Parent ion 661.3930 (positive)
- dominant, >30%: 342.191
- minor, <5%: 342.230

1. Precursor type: [2M+Na]+
2. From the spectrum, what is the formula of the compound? C16H25N5O2
3. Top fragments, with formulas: 342.191 C16H25N5NaO2+
4. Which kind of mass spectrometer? Bruker timsTOF Pro 2
5. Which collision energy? 20 eV
6. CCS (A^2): 240.0
